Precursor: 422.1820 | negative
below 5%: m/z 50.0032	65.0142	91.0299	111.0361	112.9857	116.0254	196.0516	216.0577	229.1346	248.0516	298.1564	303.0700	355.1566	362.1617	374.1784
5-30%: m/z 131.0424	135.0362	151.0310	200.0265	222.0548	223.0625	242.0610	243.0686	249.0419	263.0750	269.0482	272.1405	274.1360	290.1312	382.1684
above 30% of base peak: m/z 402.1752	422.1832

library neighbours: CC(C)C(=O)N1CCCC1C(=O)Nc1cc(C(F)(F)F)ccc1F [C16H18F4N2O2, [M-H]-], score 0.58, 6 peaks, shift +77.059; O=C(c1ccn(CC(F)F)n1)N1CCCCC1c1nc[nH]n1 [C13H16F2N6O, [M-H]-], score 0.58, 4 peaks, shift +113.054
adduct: [M-H]-
formula: C20H24F3N5O2
rdbe: 10
groups: amide, tertiary amine, benzene ring, piperidine, pyrazole, aryl fluoride
smiles: CC1CCCCN1CC(=O)Nc1ccc(F)c(NC(=O)c2cnn(C)c2C(F)F)c1
instrument: Orbitrap ID-X
collision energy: NCE 20/30/60 merged
